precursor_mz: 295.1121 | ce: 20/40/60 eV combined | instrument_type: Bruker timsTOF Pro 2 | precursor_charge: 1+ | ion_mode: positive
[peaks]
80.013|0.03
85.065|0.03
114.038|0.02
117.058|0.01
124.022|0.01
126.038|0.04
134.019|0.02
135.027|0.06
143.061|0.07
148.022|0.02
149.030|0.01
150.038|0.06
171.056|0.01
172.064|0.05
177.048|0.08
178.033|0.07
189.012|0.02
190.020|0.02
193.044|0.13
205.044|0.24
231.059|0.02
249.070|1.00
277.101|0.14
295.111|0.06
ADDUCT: [M+H]+
FORMULA: C14H18N2O3S
SMILES: CCOCC(O)Cn1nc(-c2ccc(C)s2)ccc1=O
NAME: 2-(3-ethoxy-2-hydroxypropyl)-6-(5-methylthiophen-2-yl)-2,3-dihydropyridazin-3-one
